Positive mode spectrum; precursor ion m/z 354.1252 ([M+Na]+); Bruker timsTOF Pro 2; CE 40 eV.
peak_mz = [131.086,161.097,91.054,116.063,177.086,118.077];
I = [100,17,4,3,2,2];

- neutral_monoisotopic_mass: 331.1354
- Neutral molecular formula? C17H21N3O2S
- MS2 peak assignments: 131.086 C10H11+; 116.063 C9H8+; 91.054 C7H7+
- Informative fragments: 91.054 = benzyl/tropylium
- Propose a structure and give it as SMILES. Cc1ccc2c(c1)CCC2NS(=O)(=O)c1cnn(C2CCC2)c1
